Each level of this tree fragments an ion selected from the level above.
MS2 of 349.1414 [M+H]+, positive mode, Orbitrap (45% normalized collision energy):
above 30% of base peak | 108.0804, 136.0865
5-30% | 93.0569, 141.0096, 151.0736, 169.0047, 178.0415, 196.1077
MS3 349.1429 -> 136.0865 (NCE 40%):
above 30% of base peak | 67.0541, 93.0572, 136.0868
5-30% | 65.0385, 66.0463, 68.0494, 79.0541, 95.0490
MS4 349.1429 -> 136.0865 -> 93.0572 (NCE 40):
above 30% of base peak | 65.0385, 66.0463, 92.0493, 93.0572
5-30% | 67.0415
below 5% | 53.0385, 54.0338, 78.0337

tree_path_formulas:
C17H22ClN4O2+ -(C10H12ClNO2)-> C7H10N3+ -(CH3N2)-> C6H7N+
1. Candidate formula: C17H21ClN4O2
2. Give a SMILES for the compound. CCOc1c(Cl)cccc1CC(=O)NC1CCc2nnn(C)c2C1
